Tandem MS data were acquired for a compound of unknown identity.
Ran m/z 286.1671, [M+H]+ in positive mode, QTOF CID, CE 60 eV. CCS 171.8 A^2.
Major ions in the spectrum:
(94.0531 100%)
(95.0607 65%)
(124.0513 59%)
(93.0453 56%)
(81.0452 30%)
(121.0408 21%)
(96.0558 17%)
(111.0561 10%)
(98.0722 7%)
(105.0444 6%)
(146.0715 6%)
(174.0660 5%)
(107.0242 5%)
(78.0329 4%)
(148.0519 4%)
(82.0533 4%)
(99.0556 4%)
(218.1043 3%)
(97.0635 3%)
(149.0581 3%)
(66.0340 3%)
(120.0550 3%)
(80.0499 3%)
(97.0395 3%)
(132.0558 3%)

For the [M+H]+ case the neutral comes to 286.1671 - 1.0073 = 285.1598 Da.
10 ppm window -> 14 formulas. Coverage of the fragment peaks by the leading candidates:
C12H20FN5O2 -1.0 ppm, 96%
C13H24N3O2P -2.8 ppm, 97%
C15H19N5O +3.0 ppm, 100%
C12H23N5OS -8.8 ppm, 95%
Consensus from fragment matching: C15H19N5O (+3.0 ppm error, RDBE 9).
Given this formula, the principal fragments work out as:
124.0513 C5H6N3O+, loss of C10H14N2
121.0408 C6H5N2O+, loss of C9H15N3
96.0558 C4H6N3+, loss of C11H14N2O
95.0607 C5H7N2+, loss of C10H13N3O
94.0531 C5H6N2+, loss of C10H14N3O
93.0453 C5H5N2+, loss of C10H15N3O
81.0452 C4H5N2+, loss of C11H15N3O
Fragments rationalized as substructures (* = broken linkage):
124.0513 *C(=O)Nc1cnn(*)c1C
121.0408 *C(=O)c1ccnnc1C
96.0558 *Nc1cnn(*)c1C
95.0607 *c1ccnnc1C
The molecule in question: N-(1-cyclopentyl-5-methyl-1H-pyrazol-4-yl)-3-methylpyridazine-4-carboxamide (C15H19N5O), SMILES Cc1nnccc1C(=O)Nc1cnn(C2CCCC2)c1C.
